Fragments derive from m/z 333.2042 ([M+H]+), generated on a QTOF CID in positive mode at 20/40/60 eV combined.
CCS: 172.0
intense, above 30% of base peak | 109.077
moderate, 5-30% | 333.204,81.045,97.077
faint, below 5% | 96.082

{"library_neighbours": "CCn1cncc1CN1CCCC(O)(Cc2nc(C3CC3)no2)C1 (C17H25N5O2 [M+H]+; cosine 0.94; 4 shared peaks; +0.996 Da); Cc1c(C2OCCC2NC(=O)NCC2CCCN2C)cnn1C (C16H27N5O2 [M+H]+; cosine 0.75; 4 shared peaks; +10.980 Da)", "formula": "C16H24N6O2", "fragments": "109.077 C6H9N2+, 97.077 C5H9N2+, 81.045 C4H5N2+", "smiles": "CCn1cncc1CNC1CCCCN(Cc2nc(C)no2)C1=O"}
